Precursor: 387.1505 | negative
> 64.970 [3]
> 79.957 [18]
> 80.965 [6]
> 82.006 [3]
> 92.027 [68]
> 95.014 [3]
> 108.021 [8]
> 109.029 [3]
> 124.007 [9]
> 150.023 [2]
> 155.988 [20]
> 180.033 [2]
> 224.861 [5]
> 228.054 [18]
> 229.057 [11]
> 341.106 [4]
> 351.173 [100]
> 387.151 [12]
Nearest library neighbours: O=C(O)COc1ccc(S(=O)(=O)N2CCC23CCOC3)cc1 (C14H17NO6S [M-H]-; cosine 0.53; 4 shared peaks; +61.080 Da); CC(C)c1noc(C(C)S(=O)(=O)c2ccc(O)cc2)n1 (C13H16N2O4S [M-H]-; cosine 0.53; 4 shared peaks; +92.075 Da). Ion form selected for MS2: [M+Cl]-. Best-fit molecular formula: C18H28N2O3S. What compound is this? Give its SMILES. c1ccc(O)cc1S(=O)(=O)N1CCCC1CCN1CCC(C)CC1. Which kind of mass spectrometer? Orbitrap ID-X, MSn scans merged into one pseudo-MS2. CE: merged NCE 15/20/40/60.
